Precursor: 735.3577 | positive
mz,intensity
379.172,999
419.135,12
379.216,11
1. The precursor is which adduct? [2M+Na]+
2. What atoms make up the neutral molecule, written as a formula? C19H24N4O3
3. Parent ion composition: C38H48N8NaO6+
4. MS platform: Bruker timsTOF Pro 2
5. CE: 20 eV
6. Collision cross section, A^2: 253.9
